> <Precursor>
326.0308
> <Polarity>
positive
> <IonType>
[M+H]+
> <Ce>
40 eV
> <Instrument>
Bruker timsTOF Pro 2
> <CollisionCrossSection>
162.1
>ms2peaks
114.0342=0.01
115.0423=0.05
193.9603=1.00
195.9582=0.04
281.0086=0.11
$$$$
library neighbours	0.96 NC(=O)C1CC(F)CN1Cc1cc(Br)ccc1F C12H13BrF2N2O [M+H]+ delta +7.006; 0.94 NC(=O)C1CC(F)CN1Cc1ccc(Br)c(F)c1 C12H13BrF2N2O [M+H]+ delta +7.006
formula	C13H13BrFN3O
fragments	281.0086 C12H11BrFN2+, 193.9603 C8H5BrN+, 115.0423 C5H6FNO+
smiles	c1cc(C#N)cc(CN2CC(F)CC2C(N)=O)c1Br
